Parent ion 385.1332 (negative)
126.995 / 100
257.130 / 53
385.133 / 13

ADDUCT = [M-H]-
CANDIDATE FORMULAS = C21H23ClN2O3 (+2.0 ppm), C11H24ClFN8O2S (-2.8 ppm), C18H27Cl2F3O (+3.6 ppm); 123 CHNOPSFCl formulas within 10 ppm
FORMULA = C21H23ClN2O3
GROUPS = amide, benzene ring, pyridine, piperidine, aryl chloride
NAME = 3-[3-(2-chlorophenoxy)piperidine-1-carbonyl]-1,2,5,6,7,8-hexahydroquinolin-2-one
SMILES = O=C(c1cc2c([nH]c1=O)CCCC2)N1CCCC(Oc2ccccc2Cl)C1
INSTRUMENT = Bruker timsTOF Pro 2
COLLISION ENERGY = 20 eV
CCS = 193.8
